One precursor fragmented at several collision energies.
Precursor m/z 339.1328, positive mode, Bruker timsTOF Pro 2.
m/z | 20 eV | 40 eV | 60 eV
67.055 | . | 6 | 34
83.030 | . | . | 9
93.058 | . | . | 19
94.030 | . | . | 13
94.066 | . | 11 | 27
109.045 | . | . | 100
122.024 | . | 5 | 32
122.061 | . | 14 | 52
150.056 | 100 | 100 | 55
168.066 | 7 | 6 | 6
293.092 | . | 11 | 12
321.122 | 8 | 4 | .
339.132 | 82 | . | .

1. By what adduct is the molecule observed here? [M+H]+
2. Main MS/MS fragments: 293.092 C15H12F3N2O+; 150.056 C8H8NO2+; 122.024 C6H4NO2+; 94.066 C6H8N+
3. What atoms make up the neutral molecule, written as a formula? C17H17F3N2O2
4. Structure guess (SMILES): O=C(Nc1ccc(CCC(F)(F)F)cc1)c1coc(C2CCC2)n1
